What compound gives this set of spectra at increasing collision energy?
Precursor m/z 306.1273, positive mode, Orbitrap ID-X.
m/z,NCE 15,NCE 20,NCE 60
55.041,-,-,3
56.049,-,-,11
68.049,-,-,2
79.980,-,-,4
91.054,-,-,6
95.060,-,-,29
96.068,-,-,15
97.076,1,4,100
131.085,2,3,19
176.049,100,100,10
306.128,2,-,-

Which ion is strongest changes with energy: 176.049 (C5H10N3O2S+) at the low end, 97.076 (C5H9N2+) at the high end.
adduct: [M+H]+
formula: C15H19N3O2S
smiles: c1(S(=O)(=O)NC2CCc3cc(C)ccc32)c(C)cnn1C
